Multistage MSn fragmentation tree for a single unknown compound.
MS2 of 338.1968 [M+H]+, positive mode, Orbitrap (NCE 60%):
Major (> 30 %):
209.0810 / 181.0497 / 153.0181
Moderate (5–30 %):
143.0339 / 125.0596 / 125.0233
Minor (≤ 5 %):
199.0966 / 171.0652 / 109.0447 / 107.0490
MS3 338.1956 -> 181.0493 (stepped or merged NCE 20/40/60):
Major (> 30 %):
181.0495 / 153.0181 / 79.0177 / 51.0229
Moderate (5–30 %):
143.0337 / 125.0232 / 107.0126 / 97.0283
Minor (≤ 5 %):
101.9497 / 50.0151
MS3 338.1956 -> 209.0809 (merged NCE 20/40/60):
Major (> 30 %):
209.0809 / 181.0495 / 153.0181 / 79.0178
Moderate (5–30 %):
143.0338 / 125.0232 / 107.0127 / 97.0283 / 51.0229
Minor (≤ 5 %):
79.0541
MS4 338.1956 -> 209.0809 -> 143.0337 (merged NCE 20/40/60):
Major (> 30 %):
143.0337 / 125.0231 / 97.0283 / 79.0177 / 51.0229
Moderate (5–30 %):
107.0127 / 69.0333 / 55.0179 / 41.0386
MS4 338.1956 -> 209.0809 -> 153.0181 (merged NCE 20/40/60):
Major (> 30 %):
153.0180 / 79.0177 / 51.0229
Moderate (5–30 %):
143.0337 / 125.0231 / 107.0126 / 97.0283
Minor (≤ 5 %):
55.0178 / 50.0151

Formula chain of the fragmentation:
C18H28NO5+ -(C7H15NO)-> C11H13O4+ -(C4H8)-> C7H5O4+
Question: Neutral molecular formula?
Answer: C18H27NO5
Question: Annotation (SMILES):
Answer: CCOc1cc(C(=O)NCC2CCCO2)cc(OCC)c1OCC
